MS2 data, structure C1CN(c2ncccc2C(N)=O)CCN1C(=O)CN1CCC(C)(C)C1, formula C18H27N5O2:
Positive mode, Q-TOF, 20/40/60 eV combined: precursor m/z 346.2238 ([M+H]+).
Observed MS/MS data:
tall at m/z 112.1125	346.2242.
medium at m/z 120.0813	148.0760	235.1251.
short at m/z 70.0653	110.0968	138.0920	344.2081.
CCS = 180.4
